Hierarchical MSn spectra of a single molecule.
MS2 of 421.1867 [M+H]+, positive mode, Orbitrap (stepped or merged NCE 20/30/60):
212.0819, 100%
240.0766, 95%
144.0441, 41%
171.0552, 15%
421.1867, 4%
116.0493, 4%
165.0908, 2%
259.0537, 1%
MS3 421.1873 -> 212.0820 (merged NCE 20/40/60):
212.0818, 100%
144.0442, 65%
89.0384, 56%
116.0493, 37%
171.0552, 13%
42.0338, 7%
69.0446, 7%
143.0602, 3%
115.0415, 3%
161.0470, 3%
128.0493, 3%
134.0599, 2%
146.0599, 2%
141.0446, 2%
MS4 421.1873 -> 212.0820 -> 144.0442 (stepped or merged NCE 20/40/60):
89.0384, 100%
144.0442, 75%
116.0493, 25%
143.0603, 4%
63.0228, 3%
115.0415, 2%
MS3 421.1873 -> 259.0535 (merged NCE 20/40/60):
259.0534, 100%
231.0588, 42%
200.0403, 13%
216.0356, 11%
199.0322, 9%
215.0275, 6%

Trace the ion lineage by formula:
C23H25N4O4+ -(C11H15NO3)-> C12H10N3O+ -(C3H4N2)-> C9H6NO+
{"formula": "C23H24N4O4", "smiles": "c1(C)nnc(-c2cc3ccccc3n2CC(=O)NCCc2ccc(OC)c(OC)c2)o1"}
